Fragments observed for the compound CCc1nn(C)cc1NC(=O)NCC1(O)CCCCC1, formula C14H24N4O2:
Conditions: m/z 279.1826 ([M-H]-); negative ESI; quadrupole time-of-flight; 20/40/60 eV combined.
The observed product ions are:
>30%: 154.087. 5-30%: 109.065,124.087,128.108,279.183.
CCS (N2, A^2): 173.5
